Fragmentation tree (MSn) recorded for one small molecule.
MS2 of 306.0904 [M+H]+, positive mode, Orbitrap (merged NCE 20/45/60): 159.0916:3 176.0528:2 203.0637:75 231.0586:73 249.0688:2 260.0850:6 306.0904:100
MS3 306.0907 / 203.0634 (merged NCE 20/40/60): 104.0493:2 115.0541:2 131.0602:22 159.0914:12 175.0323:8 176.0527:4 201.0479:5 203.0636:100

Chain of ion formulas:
C14H16N3O3S+, minus C3H5NO3 gives C11H11N2S+
Neutral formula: C14H15N3O3S
Structure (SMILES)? Nc1c(C(=O)NCC(=O)O)sc2nc3c(cc12)CCCC3
